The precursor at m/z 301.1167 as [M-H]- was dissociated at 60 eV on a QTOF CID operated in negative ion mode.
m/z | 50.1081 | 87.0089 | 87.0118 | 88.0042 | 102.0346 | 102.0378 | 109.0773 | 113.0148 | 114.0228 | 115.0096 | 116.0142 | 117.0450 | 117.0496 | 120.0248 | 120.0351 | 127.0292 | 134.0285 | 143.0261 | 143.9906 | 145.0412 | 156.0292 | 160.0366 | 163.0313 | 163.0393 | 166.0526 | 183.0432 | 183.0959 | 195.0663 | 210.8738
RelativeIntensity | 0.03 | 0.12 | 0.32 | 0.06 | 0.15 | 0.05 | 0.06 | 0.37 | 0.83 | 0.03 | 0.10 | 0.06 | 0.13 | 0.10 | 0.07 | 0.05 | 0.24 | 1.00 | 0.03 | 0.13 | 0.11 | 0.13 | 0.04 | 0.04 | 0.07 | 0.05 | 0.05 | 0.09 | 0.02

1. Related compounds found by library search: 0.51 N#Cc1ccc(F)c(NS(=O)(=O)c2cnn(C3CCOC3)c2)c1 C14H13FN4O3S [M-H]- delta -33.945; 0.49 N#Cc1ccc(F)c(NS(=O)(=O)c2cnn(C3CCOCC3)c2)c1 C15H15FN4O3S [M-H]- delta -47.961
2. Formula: C14H17F3N2O2
3. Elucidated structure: CC1(C)OCCC1NC(=O)Cc1cnccc1C(F)(F)F
